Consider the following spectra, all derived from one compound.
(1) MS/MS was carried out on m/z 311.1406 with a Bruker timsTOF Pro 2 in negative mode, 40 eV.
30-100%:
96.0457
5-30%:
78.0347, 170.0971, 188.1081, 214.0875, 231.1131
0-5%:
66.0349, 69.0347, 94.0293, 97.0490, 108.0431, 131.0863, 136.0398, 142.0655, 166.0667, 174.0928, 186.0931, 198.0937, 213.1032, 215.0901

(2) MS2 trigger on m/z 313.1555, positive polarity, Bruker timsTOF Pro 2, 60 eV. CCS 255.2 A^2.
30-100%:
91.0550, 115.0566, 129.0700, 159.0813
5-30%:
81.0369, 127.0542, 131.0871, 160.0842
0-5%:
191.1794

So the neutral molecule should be 312.1479 from 311.1406 as [M-H]-; 312.1482 from 313.1555 as [M+H]+.
1. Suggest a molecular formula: C18H20N2O3
2. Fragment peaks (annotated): from the [M-H]- precursor, 231.1131 C13H15N2O2-; 214.0875 C13H12NO2-; 170.0971 C12H12N-; 96.0457 C5H6NO-; 78.0347 C5H4N-
3. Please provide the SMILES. c1cc(C(=O)NCC(=O)NCc2ccco2)cc2c1CCCC2
4. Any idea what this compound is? N-[(furan-2-yl)methyl]-2-[(5,6,7,8-tetrahydronaphthalen-2-yl)formamido]acetamide
